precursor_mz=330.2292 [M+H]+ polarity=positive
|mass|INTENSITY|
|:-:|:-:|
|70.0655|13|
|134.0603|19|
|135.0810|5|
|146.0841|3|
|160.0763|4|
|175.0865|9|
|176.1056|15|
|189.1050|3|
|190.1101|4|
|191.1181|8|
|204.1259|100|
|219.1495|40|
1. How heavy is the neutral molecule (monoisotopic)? 329.2216
2. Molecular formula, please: C18H27N5O
3. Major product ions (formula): 219.1495 C13H19N2O+; 191.1181 C11H15N2O+; 190.1101 C9H12N5+; 175.0865 C10H11N2O+; 160.0763 C10H10NO+; 135.0810 C9H11O+; 134.0603 C8H8NO+; 70.0655 C4H8N+
4. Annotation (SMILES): CCOc1ccccc1N1CCN(Cc2nnc(CC)n2C)CC1
5. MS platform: Bruker timsTOF Pro 2
6. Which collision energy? 40 eV
7. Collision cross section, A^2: 179.1
